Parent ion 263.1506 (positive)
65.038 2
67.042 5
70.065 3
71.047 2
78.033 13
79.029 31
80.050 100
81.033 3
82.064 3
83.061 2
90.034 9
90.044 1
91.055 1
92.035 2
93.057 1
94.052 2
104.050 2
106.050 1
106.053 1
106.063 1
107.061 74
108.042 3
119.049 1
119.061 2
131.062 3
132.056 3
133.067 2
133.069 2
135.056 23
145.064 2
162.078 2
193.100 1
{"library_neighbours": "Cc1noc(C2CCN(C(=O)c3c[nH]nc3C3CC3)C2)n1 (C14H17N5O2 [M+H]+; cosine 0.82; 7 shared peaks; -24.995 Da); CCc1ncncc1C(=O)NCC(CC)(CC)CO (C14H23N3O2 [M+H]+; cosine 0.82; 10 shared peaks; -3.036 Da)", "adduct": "[M+H]+", "candidate_formulas": "C13H18N4O2 (+1.3 ppm), C10H19FN4O3 (-3.0 ppm), C13H26OS2 (+3.1 ppm), C8H18F4N4O (+6.3 ppm); 8 CHNOPSFCl formulas within 10 ppm", "formula": "C13H18N4O2", "smiles": "CCc1ncncc1C(=O)NC1CCC(=O)N(C)C1", "instrument": "Bruker timsTOF Pro 2", "collision_energy": "60 eV", "ccs": "163.9"}
